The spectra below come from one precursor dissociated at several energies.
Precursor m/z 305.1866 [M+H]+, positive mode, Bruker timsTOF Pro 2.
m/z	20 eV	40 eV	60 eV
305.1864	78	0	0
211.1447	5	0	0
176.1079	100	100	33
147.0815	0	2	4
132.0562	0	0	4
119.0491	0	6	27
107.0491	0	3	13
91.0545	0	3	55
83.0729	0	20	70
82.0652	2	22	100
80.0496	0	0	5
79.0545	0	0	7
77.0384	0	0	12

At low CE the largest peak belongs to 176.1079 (C11H14NO+); by high CE, 82.0652 (C5H8N+) is largest.
fragments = 176.1079 C11H14NO+; 119.0491 C8H7O+; 107.0491 C7H7O+; 91.0545 C7H7+; 83.0729 C5H9N+; 82.0652 C5H8N+; 77.0384 C6H5+
formula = C17H24N2O3
smiles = c1ccccc1OC1CCN(CC(=O)NCC2CCCO2)C1
name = N-[(oxolan-2-yl)methyl]-2-(3-phenoxypyrrolidin-1-yl)acetamide
